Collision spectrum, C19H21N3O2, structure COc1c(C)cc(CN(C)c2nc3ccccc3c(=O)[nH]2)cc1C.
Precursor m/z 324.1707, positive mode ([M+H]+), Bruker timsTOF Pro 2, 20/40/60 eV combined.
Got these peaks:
m/e	Int.	label
324.1707	12	C19H22N3O2+
188.0824	2	C10H10N3O+
149.0967	100	C10H13O+
134.0730	7	C7H8N3+
133.0650	4	C9H9O+
105.0701	12	C8H9+
103.0545	2	C8H7+
91.0544	8	C7H7+
79.0543	4
77.0387	3	C6H5+
Collision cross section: 176.4
